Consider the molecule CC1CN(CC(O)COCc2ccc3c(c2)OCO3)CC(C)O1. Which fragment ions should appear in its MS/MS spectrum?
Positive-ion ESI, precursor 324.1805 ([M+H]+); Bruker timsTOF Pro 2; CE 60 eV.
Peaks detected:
ProductMz: 77.0388 79.0544 105.0339 135.0447
abundance: 48 13 20 100
label: [C6H5+] [C6H7+] [C7H5O+] [C8H7O2+]
CCS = 169.4
